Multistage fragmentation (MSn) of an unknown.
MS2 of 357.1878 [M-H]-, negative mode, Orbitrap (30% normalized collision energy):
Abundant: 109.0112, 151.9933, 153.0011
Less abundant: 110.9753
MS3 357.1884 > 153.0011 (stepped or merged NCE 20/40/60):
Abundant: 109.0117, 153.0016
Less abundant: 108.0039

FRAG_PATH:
C22H29O2S- -(C15H24)-> C7H5O2S-
FORMULA: C22H30O2S
CLASS: Prenol lipids / Sesquiterpenoids
SMILES: CC(C)=CCCC(C)=CCCC(C)=CCSc1ccccc1C(=O)O
NAME: Salirasib
